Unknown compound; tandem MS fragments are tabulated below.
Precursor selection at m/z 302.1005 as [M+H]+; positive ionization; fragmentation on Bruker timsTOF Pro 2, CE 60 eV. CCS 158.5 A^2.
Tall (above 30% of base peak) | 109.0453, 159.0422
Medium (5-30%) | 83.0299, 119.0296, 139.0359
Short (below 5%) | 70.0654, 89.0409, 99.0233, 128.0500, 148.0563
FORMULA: C14H14F3NO3
GROUPS: carboxylic acid, amide, benzene ring, trifluoromethyl
SMILES: O=C(O)CN(C(=O)Cc1ccccc1C(F)(F)F)C1CC1
